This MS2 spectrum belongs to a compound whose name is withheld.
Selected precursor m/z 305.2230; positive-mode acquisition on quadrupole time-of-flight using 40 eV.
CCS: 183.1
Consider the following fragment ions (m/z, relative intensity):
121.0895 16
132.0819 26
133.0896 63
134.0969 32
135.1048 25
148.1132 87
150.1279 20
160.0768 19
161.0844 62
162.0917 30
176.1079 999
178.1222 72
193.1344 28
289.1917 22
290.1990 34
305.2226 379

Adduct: [M+H]+
Precursor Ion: C18H29N2O2+
Fragments: 178.1222 C11H16NO+; 176.1079 C11H14NO+; 148.1132 C10H14N+
Formula: C18H28N2O2
Smiles: CCc1nc(C(C)C)ccc1C(=O)NCC1(C)CCOCC1
